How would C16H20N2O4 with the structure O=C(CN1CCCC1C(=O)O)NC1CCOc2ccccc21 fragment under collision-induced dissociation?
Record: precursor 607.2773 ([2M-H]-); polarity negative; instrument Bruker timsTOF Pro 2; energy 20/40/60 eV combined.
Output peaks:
large | 303.1345 [C16H19N2O4-]
medium | 231.1129 [C13H15N2O2-]
